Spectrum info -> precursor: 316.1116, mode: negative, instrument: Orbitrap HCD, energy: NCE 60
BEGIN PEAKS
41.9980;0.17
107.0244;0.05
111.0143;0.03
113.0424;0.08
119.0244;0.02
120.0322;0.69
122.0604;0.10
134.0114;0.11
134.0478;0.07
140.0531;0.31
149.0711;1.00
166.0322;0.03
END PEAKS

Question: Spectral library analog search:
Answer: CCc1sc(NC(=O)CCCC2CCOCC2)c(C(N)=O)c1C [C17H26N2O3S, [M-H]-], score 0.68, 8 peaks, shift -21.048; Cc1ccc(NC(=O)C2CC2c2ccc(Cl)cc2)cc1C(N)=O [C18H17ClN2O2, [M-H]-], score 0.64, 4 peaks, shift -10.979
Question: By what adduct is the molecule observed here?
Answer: [M-H]-
Question: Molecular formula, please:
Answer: C16H19N3O2S
Question: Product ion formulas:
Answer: 149.0711 C8H9N2O-, 140.0531 C7H10NS-, 41.9980 CNO-
Question: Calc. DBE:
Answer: 9
Question: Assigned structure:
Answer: CCc1c(C)sc(NC(=O)Nc2ccc(C)cc2)c1C(N)=O
